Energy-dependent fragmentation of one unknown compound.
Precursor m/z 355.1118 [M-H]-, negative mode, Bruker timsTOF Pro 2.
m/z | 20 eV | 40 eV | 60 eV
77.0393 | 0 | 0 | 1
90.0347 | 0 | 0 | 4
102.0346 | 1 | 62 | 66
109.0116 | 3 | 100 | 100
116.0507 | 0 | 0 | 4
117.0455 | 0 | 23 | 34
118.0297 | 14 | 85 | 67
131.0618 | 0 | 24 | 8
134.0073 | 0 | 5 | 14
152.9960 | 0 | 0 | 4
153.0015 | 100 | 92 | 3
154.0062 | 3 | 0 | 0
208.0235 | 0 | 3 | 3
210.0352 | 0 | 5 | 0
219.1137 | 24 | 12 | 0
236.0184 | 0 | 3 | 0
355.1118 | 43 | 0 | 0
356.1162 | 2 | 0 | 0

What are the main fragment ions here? 134.0073 C7H4NS-, 118.0297 C7H4NO-, 109.0116 C6H5S-, 102.0346 C7H4N-. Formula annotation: C19H20N2O3S. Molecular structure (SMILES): COCC(C)(O)CNC(=O)c1ccccc1Sc1ccccc1C#N.
